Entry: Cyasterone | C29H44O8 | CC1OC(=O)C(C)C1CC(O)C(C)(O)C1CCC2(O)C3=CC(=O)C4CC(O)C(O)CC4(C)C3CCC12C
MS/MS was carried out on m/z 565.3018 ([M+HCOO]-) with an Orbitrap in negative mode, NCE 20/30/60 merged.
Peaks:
519.296 / 100 (C29H43O8-)
565.302 / 80
87.045 / 68 (C4H7O2-)
199.097 / 54 (C10H15O4-)
44.998 / 42 (CHO2-)
155.107 / 35 (C9H15O2-)
85.029 / 28 (C4H5O2-)
301.180 / 26 (C19H25O3-)
273.149 / 21 (C17H21O3-)
319.191 / 20 (C19H27O4-)
72.021 / 16 (C3H4O2-)
73.029 / 15 (C3H5O2-)
